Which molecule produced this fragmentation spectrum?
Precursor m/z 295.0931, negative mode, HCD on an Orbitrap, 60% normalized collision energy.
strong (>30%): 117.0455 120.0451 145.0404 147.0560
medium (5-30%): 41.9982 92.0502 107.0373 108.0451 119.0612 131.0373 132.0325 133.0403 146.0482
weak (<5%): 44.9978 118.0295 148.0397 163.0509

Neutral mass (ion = [M-H]-): 295.0931 + 1.0073 = 296.1004 Da.
5 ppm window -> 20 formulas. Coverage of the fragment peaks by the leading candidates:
C13H16N2O6 -1.6 ppm, 100%
C9H12F4N6O -1.7 ppm, 86%
C12H11F3N6 +2.2 ppm, 36%
C14H17FN2O2S +3.0 ppm, 100%
C14H20N2OS2 -4.5 ppm, 98%
Result: C13H16N2O6 (-1.6 ppm, RDBE 7). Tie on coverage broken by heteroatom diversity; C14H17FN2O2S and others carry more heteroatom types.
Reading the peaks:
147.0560 C8H7N2O-, loss of C5H8O5
145.0404 C8H5N2O-, loss of C5H10O5
120.0451 C7H6NO-, loss of C6H9NO5
117.0455 C7H5N2-, loss of C6H10O6
92.0502 C6H6N-, loss of C7H9NO6
On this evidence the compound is N--Formylantimycic acid methyl ester (C13H16N2O6), SMILES COC(=O)C(NC(=O)c1cccc(NC=O)c1O)C(C)O.
